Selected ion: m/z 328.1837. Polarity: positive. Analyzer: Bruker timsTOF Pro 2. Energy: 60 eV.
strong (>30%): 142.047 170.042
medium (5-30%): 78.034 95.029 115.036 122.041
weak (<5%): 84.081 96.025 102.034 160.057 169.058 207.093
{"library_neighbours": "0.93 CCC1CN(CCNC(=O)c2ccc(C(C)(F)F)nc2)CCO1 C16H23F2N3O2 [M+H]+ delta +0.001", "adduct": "[M+H]+", "formula": "C16H23F2N3O2", "fragments": "170.042 C8H6F2NO+; 142.047 C7H6F2N+; 78.034 C5H4N+", "groups": "amide; alcohol; tertiary amine; pyridine; piperazine", "smiles": "n1cc(C(=O)N2CC(C)N(CCO)C(C)C2)ccc1C(C)(F)F", "name": "2-[(2R,6S)-4-[6-(1,1-difluoroethyl)pyridine-3-carbonyl]-2,6-dimethylpiperazin-1-yl]ethan-1-ol"}
